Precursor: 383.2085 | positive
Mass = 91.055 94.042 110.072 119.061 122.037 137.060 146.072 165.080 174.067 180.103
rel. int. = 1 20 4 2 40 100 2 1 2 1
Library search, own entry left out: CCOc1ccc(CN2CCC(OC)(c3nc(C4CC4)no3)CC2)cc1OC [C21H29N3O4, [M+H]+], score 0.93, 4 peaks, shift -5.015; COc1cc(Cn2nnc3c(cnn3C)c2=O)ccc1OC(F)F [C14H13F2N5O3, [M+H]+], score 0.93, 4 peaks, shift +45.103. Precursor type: [M+H]+. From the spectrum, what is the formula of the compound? C21H26N4O3. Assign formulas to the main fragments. 137.060 C8H9O2+. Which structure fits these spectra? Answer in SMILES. CCOc1ccc(CN(CC)C(=O)c2cnc3cc(C)nn3c2C)cc1OC. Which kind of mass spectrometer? Bruker timsTOF Pro 2. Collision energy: 60 eV. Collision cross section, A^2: 189.8.
